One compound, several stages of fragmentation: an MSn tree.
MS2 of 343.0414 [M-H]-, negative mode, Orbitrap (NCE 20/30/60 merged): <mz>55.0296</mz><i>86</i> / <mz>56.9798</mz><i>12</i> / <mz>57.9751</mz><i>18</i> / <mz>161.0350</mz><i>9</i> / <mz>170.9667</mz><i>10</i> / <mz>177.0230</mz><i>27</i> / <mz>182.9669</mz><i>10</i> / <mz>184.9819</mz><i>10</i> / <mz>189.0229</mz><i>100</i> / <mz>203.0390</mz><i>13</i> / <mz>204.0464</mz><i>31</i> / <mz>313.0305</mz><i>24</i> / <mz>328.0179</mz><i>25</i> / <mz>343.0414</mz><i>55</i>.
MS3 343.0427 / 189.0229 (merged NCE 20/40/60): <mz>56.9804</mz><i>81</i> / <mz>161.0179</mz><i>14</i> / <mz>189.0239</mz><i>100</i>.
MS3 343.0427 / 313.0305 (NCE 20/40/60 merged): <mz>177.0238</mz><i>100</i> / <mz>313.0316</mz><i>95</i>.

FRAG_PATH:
C16H12ClN4OS-, minus CH2O gives C15H10ClN4S-
Elemental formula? C16H13ClN4OS. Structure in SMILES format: Cn1c(SCC(=O)c2ccc(Cl)cc2)nnc1-c1cccnc1. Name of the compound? 1-(4-chlorophenyl)-2-{[4-methyl-5-(3-pyridinyl)-4H-1,2,4-triazol-3-yl]sulfanyl}ethanone.
